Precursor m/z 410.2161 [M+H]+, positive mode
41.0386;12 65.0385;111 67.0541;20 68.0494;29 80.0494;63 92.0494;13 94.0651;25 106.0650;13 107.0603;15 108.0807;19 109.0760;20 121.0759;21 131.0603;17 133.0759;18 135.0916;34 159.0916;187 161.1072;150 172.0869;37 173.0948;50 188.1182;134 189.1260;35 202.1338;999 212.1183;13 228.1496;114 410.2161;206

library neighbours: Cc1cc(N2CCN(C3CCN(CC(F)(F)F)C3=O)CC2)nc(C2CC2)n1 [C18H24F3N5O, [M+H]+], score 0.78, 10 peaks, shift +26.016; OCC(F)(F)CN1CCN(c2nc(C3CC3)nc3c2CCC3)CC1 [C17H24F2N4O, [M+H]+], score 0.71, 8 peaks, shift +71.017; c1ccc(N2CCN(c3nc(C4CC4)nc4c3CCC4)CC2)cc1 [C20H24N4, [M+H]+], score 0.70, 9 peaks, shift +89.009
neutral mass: 409.2089
candidate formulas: C20H26F3N5O (-0.3 ppm), C16H32ClN5O5 (-0.9 ppm), C15H32FN7OS2 (-1.4 ppm); 32 CHNOPSFCl formulas within 5 ppm
formula: C20H26F3N5O
fragments: 228.1496 C14H18N3+, 202.1338 C12H16N3+, 188.1182 C11H14N3+, 173.0948 C10H11N3+, 161.1072 C10H13N2+, 159.0916 C10H11N2+, 80.0494 C5H6N+, 65.0385 C5H5+
groups: lactam, tertiary amine, piperazine, pyrimidine, trifluoromethyl
smiles: N1(c2nc(C3CC3)nc3c2CCC3)CCN(C2CCN(CC(F)(F)F)C2=O)CC1
instrument: Orbitrap ID-X, MSn scans merged into one pseudo-MS2
collision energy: NCE 20/40/60 merged
